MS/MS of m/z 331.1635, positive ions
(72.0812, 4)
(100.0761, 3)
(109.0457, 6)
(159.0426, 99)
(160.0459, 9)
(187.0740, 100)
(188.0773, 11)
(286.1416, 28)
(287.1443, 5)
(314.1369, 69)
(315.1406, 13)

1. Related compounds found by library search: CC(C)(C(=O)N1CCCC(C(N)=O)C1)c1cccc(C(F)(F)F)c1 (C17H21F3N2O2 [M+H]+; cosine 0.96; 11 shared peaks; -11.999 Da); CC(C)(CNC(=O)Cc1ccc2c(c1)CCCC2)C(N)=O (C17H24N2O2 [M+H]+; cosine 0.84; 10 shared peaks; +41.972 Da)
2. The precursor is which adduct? [M+H]+
3. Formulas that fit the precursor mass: C13H22F4N2O3 (-1.3 ppm), C11H27N2O7P (+1.9 ppm), C16H21F3N2O2 (+2.2 ppm), C14H26N4OS2 (+4.3 ppm); 44 CHNOPSFCl formulas within 10 ppm
4. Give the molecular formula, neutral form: C16H21F3N2O2
5. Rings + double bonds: 6
6. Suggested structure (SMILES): CC(C)(CNC(=O)C(C)(C)c1cccc(C(F)(F)F)c1)C(N)=O
7. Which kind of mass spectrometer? Bruker timsTOF Pro 2
8. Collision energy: stepped 20/40/60 eV
9. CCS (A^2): 174.5
